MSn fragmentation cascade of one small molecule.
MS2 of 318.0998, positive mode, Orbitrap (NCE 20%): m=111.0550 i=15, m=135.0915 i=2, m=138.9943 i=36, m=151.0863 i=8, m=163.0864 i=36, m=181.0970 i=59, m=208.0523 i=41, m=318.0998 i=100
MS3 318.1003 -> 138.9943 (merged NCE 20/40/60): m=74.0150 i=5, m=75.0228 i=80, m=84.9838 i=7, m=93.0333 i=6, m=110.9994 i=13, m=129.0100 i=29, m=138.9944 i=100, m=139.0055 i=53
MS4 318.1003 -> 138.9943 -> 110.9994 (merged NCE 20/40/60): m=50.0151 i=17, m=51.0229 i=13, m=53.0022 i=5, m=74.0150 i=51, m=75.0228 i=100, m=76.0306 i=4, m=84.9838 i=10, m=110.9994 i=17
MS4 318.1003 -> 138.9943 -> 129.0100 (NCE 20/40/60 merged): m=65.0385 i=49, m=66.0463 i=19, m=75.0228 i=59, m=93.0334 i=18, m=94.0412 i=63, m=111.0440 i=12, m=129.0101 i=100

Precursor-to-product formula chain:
C16H17ClN3O2+ -(C9H13N3O)-> C7H4ClO+ -(CO)-> C6H4Cl+
{"adduct": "[M+H]+", "formula": "C16H16ClN3O2", "smiles": "Cc1ccc(=O)n(CC2CN(C(=O)c3ccccc3Cl)C2)n1"}
